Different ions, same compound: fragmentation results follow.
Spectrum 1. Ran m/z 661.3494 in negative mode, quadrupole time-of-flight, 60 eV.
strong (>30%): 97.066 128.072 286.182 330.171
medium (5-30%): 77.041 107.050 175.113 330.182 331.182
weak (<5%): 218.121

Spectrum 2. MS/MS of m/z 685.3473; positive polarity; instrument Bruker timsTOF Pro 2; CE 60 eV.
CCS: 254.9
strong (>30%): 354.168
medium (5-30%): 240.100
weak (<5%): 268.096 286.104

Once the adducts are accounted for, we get 331.1783 from 661.3494 as [2M-H]-, 331.1790 from 685.3473 as [2M+Na]+.
Top-ranked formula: C19H25NO4
Peak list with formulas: from the [2M+Na]+ precursor, 354.168 C19H25NNaO4+; 268.096 C16H14NO3+; 240.100 C13H15NNaO2+
Proposed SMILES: C1C(C(=O)O)CCCN1C(=O)C(OC1CCCC1)c1ccccc1
